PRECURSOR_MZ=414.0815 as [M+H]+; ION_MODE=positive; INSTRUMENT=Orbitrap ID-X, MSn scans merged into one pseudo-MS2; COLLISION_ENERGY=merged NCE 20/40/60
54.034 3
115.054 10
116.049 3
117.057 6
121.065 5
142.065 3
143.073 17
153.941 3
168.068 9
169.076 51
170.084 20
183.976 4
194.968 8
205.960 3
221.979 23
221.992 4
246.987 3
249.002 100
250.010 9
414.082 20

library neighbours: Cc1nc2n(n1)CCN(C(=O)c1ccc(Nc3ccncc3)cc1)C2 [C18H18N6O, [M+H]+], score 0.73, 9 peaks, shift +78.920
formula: C20H20BrN3O2
fragments: 250.010 C11H11BrN2+, 249.002 C11H10BrN2+, 221.979 C9H7BrN2+, 194.968 C8H6BrN+, 170.084 C11H10N2+, 169.076 C11H9N2+, 168.068 C11H8N2+, 143.073 C10H9N+
smiles: O=C(NCCc1ccc(O)cc1)C1CCC2=Nc3ccc(Br)cc3CN21
name: (Rac)-NMDAR antagonist 1
